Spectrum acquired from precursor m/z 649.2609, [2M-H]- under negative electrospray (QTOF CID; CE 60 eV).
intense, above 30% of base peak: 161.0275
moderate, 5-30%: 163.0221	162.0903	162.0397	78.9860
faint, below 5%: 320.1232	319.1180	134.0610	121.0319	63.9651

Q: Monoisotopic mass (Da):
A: 325.1348
Q: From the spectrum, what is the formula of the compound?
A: C16H23NO4S
Q: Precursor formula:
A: C32H45N2O8S2-
Q: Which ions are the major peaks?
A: 161.0275 C6H9O3S-, 78.9860 CH3O2S-
Q: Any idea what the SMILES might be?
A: CC(C)CS(=O)(=O)CC(=O)N1CCC(C)c2cccc(O)c21
